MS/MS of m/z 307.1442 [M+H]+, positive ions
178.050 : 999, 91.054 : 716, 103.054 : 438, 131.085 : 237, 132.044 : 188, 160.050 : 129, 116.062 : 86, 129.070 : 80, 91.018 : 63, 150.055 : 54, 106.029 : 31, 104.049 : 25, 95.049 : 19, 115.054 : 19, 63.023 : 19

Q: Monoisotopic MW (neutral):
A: 306.1368
Q: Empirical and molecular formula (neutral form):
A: C19H18N2O2
Q: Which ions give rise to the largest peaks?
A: 132.044 C8H6NO+; 131.085 C10H11+; 116.062 C9H8+; 103.054 C8H7+; 91.054 C7H7+
Q: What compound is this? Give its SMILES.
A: c1(C2(NC(=O)c3cccc4oc(C)nc34)CCC2)ccccc1
Q: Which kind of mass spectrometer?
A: Orbitrap ID-X
Q: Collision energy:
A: NCE 60
